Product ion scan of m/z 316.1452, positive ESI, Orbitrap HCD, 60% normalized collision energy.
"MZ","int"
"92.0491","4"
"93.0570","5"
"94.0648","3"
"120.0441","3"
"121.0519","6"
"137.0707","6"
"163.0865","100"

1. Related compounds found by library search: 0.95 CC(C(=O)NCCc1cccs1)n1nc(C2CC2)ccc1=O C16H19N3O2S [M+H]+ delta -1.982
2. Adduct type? [M+H]+
3. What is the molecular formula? C17H18FN3O2
4. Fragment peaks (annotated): 163.0865 C9H11N2O+; 137.0707 C7H9N2O+; 121.0519 C7H7NO+; 120.0441 C7H6NO+
5. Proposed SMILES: CC(C(=O)NCc1ccccc1F)n1nc(C2CC2)ccc1=O
